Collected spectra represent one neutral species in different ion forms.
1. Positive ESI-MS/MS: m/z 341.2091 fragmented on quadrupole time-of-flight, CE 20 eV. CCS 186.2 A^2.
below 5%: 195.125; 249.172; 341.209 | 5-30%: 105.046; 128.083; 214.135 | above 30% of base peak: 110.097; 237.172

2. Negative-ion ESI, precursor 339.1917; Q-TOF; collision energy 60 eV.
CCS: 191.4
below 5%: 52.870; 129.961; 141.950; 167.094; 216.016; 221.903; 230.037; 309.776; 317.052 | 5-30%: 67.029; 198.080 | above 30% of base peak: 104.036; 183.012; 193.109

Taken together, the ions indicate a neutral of 340.2018 from 341.2091 as [M+H]+; 340.1990 from 339.1917 as [M-H]-.
FORMULA	C18H24N6O
FRAGMENTS	from the [M-H]- precursor, 193.109 C9H13N4O-; 104.036 C6H4N2-
SMILES	CC(C)n1c(C2C(C3CC3)CCN2Cc2cc(C#N)c[nH]2)n[nH]c1=O
